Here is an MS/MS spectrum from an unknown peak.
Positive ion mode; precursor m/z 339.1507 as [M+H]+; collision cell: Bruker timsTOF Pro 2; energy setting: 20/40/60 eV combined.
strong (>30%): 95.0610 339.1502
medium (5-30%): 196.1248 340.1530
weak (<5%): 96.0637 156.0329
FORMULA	C15H20ClFN6
GROUPS	tertiary amine; pyrrolidine; pyrazole; pyrimidine; aryl chloride
SMILES	N(C)(CC1CC(F)CN1Cc1ccnn1C)c1ncc(Cl)cn1
